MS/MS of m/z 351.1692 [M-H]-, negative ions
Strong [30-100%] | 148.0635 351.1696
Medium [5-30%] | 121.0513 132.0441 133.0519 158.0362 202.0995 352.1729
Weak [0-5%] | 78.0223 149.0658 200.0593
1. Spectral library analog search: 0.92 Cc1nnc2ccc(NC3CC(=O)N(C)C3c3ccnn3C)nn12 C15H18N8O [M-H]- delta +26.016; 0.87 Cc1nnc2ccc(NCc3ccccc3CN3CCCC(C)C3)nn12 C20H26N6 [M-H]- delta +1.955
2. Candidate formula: C17H20N8O
3. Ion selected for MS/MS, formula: C17H19N8O-
4. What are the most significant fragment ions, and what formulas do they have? 202.0995 C11H12N3O-; 148.0635 C6H6N5-; 133.0519 C6H5N4-
5. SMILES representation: Cc1nnc2ccc(NC3CC(=O)N(C4CC4)C3c3ccnn3C)nn12
6. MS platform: Bruker timsTOF Pro 2
7. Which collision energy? 20/40/60 eV combined
8. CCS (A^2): 184.1
